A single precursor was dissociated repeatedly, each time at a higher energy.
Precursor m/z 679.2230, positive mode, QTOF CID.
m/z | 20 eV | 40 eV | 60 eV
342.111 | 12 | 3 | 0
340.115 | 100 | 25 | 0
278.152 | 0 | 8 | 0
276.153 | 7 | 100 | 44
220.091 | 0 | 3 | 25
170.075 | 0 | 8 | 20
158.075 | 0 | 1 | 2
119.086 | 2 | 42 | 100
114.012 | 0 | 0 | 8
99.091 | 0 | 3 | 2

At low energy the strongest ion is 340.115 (C15H22N3O2S2+), but at high energy 119.086 (C9H11+) outgrows it.
{"adduct": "[2M+H]+", "formula": "C15H21N3O2S2", "smiles": "Cc1cccc(C)c1CS(=O)(=O)c1nnc(NCC(C)C)s1", "name": "5-[(2,6-dimethylphenyl)methanesulfonyl]-N-(2-methylpropyl)-1,3,4-thiadiazol-2-amine"}
